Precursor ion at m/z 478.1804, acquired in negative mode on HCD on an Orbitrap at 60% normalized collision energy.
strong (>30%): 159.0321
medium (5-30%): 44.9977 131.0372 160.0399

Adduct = [M+HCOO]-
Formula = C25H27N3O2S
Rdbe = 14
Class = Piperazines
Smiles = O=c1ccc2ccc(OCCCCN3CCN(c4cccc5sccc45)CC3)cc2[nH]1
Name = Brexpiprazole
